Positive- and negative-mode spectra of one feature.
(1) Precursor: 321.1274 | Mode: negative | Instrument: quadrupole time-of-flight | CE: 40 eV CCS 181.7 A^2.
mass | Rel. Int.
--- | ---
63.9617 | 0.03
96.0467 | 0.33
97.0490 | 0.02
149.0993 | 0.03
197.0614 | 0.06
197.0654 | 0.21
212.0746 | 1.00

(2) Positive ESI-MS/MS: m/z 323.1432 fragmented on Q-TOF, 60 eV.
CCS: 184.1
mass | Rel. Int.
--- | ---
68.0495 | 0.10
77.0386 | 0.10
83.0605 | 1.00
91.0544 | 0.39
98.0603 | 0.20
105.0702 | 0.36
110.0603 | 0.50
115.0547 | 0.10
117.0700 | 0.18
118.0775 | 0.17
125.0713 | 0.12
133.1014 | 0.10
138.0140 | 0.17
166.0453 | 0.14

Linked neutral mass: 322.1347 from 321.1274 as [M-H]-, 322.1359 from 323.1432 as [M+H]+
Empirical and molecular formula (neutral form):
C16H22N2O3S
Peak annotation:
from the [M-H]- precursor, 212.0746 C10H14NO2S-, 197.0654 C10H13O2S-, 96.0467 C5H6NO-
Molecular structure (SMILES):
Cc1nc(C)c(CNS(=O)(=O)c2ccc(C(C)(C)C)cc2)o1
